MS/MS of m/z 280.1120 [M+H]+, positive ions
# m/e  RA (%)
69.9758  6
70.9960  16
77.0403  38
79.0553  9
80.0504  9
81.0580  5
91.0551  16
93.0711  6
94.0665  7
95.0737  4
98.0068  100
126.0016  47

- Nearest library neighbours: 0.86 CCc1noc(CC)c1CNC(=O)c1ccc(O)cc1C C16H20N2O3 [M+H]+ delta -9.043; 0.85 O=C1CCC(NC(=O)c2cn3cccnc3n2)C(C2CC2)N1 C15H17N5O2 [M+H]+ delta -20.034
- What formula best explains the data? C13H17N3O2S
- Formula, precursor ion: C13H18N3O2S+
- Precursor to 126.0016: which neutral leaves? C8H14N2O
- Structure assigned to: N-(2-cyclopropyl-6-oxopiperidin-3-yl)-5-methyl-1,2-thiazole-3-carboxamide
- Deduced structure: Cc1cc(C(=O)NC2CCC(=O)NC2C2CC2)ns1
- Which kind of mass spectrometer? Bruker timsTOF Pro 2
- Collision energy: 60 eV
- CCS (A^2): 168.9
